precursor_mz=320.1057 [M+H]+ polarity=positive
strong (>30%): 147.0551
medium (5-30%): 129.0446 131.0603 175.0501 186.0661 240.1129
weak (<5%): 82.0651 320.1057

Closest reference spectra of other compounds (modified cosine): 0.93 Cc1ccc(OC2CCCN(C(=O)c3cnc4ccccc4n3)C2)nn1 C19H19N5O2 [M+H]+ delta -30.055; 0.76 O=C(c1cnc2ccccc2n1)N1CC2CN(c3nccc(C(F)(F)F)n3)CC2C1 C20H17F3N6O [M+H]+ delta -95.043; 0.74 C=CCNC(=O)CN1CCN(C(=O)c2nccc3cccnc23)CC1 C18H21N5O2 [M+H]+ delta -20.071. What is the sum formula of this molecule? C15H17N3O3S. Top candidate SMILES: CS(=O)(=O)C1CCN(C(=O)c2cnc3ccccc3n2)CC1. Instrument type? Orbitrap ID-X. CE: NCE 45%.
